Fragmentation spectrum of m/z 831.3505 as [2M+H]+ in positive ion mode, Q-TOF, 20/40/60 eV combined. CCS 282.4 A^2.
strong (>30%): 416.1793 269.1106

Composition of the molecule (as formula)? C22H23F2N3O3
